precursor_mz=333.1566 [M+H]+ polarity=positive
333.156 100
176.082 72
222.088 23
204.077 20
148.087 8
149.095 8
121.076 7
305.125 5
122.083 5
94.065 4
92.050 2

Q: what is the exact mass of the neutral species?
332.1485
From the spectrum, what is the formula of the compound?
C16H20N4O4
Which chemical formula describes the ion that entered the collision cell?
C16H21N4O4+
Putative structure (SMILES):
Cc1nc2cc(=O)[nH]n2c(C)c1CC(=O)N(CC(=O)O)C1CCC1
Instrument:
Bruker timsTOF Pro 2
Collision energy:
stepped 20/40/60 eV
CCS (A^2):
179.1
